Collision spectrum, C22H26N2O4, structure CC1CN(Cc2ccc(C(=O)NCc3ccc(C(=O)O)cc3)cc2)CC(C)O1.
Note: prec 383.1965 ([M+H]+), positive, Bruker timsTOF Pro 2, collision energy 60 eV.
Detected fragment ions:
mz,intensity
89.039,11
90.046,12
91.055,100
106.066,5
107.049,30
118.042,11
135.045,77
150.056,11
165.071,10
166.078,7
178.078,15
204.082,9
240.102,5
250.087,10
CCS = 192.0
